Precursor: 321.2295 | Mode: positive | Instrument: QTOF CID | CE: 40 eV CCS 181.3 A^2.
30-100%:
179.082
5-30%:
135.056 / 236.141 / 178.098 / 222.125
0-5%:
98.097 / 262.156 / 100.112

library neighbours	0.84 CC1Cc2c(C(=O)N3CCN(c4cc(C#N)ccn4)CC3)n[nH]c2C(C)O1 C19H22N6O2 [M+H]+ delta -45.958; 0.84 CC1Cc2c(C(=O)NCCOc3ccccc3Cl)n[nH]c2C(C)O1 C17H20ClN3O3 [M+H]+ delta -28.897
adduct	[M+H]+
neutral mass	320.2212
formula	C17H28N4O2
smiles	[nH]1nc(C(=O)N2CCCN(C(C)C)CC2)c2c1C(C)OC(C)C2
